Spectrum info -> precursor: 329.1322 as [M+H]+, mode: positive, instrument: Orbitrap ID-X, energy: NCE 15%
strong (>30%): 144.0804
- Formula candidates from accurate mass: C11H20N8S2 (-0.9 ppm), C12H19F3N2O5 (+1.0 ppm), C18H20N2O2S (+1.1 ppm), C12H26Cl2N4S (-1.8 ppm), C8H18F2N8O2S (+2.4 ppm); 29 CHNOPSFCl formulas within 5 ppm
- Neutral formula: C18H20N2O2S
- What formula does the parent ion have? C18H21N2O2S+
- Does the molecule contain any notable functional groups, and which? sulfonamide, benzene ring, indole
- Which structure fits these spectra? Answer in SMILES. Cc1ccc(S(=O)(=O)N(C)CCc2c[nH]c3ccccc23)cc1
